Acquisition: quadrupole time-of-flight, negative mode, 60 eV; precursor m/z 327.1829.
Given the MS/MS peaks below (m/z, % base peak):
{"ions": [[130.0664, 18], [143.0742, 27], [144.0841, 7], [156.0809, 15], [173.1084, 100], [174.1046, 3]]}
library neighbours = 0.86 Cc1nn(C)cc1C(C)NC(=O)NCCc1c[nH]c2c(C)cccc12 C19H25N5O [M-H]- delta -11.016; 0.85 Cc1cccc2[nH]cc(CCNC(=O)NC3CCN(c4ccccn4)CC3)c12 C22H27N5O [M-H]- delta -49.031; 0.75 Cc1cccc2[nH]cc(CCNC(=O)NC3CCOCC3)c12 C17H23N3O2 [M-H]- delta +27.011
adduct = [M-H]-
candidate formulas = C18H24N4O2 (+0.8 ppm), C16H29N2O3P (-4.3 ppm), C12H26F2N4O4 (-6.2 ppm), C11H29FN6S2 (+6.9 ppm); 30 CHNOPSFCl formulas within 10 ppm
formula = C18H24N4O2
fragments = 173.1084 C11H13N2-; 156.0809 C11H10N-; 144.0841 C10H10N-; 143.0742 C10H9N-; 130.0664 C9H8N-
smiles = Cc1cccc2c(CCNC(=O)NC3CCC(=O)N(C)C3)c[nH]c12
name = 3-[2-(7-methyl-1H-indol-3-yl)ethyl]-1-(1-methyl-6-oxopiperidin-3-yl)urea
